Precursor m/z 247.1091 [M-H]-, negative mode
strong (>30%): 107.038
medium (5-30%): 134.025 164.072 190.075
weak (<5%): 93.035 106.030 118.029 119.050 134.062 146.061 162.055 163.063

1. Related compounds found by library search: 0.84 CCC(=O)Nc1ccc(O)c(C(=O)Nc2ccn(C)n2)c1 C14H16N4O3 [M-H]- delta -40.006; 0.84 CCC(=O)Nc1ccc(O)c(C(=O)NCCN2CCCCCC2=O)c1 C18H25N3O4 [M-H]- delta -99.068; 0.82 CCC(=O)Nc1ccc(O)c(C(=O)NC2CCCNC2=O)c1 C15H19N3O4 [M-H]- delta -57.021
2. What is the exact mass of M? 248.1161
3. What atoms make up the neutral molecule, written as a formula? C13H16N2O3
4. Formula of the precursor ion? C13H15N2O3-
5. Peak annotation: 190.075 C10H10N2O2-, 164.072 C9H10NO2-, 134.062 C8H8NO-, 134.025 C7H4NO2-, 107.038 C6H5NO-
6. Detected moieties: amide; phenol; benzene ring
7. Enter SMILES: CCC(=O)Nc1ccc(O)c(C(=O)NC2CC2)c1
8. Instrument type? Bruker timsTOF Pro 2
9. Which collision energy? 40 eV
10. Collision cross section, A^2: 161.9
